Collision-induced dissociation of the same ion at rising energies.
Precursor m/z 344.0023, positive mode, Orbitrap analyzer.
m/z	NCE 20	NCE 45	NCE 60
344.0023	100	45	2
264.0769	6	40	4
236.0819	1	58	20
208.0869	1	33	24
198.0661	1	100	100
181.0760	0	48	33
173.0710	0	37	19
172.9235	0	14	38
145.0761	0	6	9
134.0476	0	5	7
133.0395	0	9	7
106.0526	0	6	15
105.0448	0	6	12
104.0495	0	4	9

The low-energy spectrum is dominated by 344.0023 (C15H11BrN3O2+), the high-energy spectrum by 198.0661 (C11H8N3O+).
Give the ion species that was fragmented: [M+H]+. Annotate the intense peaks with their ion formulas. 264.0769 C15H10N3O2+, 236.0819 C14H10N3O+, 198.0661 C11H8N3O+, 172.9235 C5H2BrO2+. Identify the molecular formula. C15H10BrN3O2. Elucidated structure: O=C(Nc1cnc(-c2ccccc2)nc1)c1ccc(Br)o1.
